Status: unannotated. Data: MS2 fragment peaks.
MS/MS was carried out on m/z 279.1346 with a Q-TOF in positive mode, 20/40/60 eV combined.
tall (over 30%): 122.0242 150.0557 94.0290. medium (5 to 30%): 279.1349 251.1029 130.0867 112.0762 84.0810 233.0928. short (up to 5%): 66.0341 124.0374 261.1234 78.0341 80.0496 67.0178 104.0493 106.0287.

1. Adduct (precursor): [M+H]+
2. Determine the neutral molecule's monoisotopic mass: 278.1267
3. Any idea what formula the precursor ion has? C14H19N2O4+
4. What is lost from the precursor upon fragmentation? C2H4 (ethylene) to 251.1029
5. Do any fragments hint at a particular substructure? 84.0810 = tetrahydropyridinium (piperidine type)
6. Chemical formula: C14H18N2O4
7. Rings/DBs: 7
8. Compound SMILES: CCOc1ncccc1C(=O)N1CCCC(C(=O)O)C1
